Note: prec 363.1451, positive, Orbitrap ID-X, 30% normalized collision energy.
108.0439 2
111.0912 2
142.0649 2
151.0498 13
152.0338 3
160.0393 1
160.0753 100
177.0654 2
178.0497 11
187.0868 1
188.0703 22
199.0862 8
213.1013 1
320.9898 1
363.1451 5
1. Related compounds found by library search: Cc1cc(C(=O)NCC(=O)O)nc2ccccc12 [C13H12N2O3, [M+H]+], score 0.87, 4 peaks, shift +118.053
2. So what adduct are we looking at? [M+H]+
3. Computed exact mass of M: 362.1379
4. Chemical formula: C20H18N4O3
5. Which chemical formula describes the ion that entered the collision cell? C20H19N4O3+
6. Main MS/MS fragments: 199.0862 C12H11N2O+; 151.0498 C7H7N2O2+
7. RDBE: 14
8. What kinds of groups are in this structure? amide, benzene ring, pyridine, pyrrolidine
9. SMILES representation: Cc1cc2ccccc2nc1C(=O)N1CC2CC1C2c1ocnc1C(N)=O
